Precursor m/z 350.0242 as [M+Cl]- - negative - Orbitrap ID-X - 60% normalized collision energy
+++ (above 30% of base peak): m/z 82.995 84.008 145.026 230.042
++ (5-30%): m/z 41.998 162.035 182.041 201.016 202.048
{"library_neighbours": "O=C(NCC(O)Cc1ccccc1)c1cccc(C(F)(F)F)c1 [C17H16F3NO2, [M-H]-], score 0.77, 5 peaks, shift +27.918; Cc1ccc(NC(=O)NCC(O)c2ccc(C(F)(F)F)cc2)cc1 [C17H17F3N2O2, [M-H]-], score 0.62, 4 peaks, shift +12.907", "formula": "C14H12F3NO2S", "diagnostic_ions": "41.998 = cyanate", "smiles": "O=C(NCC(O)c1cccs1)c1cccc(C(F)(F)F)c1"}
